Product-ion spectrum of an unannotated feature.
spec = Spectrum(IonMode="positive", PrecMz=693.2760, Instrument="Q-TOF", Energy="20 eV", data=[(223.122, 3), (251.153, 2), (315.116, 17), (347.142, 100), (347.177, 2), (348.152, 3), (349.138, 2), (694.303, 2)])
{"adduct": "[2M+H]+", "neutral_mass": "346.1351", "precursor_ion": "C36H45N4O6S2+", "fragments": "347.142 C18H23N2O3S+; 315.116 C17H19N2O2S+", "formula": "C18H22N2O3S", "rdbe": "9", "groups": "methoxy, aniline nitrogen, sulfonamide, benzene ring", "smiles": "COCc1ccc(CNc2cccc(N3CCCS3(=O)=O)c2)cc1"}
